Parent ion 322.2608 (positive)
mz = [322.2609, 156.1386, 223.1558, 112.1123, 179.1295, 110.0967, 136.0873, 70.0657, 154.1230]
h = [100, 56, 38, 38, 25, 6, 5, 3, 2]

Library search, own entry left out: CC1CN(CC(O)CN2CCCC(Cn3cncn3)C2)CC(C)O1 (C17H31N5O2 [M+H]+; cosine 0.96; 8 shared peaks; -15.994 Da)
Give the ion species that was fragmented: [M+H]+
Which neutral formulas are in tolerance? C14H32FN5O2 (-1.5 ppm), C17H31N5O (+2.1 ppm), C15H36N3O2P (-3.1 ppm), C16H36ClN3O (-3.6 ppm); 6 CHNOPSFCl formulas within 10 ppm
Deduce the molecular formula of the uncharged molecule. C17H31N5O
What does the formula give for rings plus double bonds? 5
Top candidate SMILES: C1(C)CCN(CC(O)CN2CCCC(Cn3cncn3)C2)CC1
Which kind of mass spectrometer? Bruker timsTOF Pro 2
Energy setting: stepped 20/40/60 eV
CCS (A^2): 175.6
